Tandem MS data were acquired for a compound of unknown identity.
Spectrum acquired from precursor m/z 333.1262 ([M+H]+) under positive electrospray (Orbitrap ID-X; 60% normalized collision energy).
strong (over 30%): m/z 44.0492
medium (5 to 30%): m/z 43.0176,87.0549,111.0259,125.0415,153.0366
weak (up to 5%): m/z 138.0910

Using [M+H]+, the arithmetic 333.1262 - 1.0073 gives 332.1189 Da for M.
Exam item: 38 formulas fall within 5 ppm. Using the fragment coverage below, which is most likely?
C12H21ClN6OS +1.0 ppm, 100%
C17H20N2O3S -1.6 ppm, 100%
C10H20N8OS2 -3.7 ppm, 100%
Candidates C17H20N2O3S and C10H20N8OS2 share identical fragment coverage; final call C17H20N2O3S (-1.6 ppm, RDBE 9).
Assigned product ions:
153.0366 C8H9OS+, loss of C9H12N2O2
125.0415 C7H9S+, loss of C10H12N2O3
111.0259 C6H7S+, loss of C11H14N2O3
87.0549 C3H7N2O+, loss of C14H14O2S
44.0492 C2H6N+, loss of C15H15NO3S
43.0176 C2H3O+, loss of C15H18N2O2S
Record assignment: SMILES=CC(=O)c1ccc(CCNC(=O)NCCOc2ccccc2)s1; formula=C17H20N2O3S
